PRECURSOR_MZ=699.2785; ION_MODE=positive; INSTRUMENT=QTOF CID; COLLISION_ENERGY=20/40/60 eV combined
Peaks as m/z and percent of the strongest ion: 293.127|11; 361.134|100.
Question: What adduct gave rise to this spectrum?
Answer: [2M+Na]+
Question: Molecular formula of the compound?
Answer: C17H20F2N2O3
Question: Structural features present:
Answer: amide; lactam; benzene ring; pyrrolidine
Question: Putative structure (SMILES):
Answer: O=C1CCCN1Cc1cccc(C(=O)N2CCC(OC(F)F)C2)c1
